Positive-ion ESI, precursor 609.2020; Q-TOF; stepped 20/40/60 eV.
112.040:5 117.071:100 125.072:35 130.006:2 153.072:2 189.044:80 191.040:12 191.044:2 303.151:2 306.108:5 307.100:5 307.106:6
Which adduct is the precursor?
[2M+H]+
Q: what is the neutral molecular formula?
C16H17ClN2O2
Assigned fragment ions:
189.044 C7H10ClN2O2+, 125.072 C6H9N2O+, 117.071 C9H9+
Calc. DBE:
9
Output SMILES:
CN(C(=O)Cc1c(C)noc1Cl)C1CCc2ccccc21
